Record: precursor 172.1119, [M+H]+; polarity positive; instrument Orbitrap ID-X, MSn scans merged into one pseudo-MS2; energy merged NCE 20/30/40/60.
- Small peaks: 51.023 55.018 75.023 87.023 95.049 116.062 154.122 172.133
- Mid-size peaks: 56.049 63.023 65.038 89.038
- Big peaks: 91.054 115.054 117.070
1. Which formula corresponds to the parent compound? C12H13N
2. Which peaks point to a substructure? 91.054 = benzyl/tropylium
3. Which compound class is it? Benzenoids / Indanes
4. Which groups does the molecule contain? secondary amine; benzene ring; alkyne
5. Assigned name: rasagiline
6. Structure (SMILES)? C#CCNC1CCc2ccccc21
